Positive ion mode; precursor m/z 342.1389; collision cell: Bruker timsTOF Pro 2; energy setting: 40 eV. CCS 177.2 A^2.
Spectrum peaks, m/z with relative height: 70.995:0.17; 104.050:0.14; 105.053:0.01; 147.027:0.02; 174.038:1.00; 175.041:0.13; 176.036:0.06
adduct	[M+H]+
formula	C17H19N5OS
smiles	n1cnn(CC2CN(Cc3csc(-c4ccccc4)n3)CCO2)c1
